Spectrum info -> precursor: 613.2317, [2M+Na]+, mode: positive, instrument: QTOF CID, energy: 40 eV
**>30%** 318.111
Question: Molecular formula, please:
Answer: C18H17NO3
Question: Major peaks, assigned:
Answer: 318.111 C18H17NNaO3+
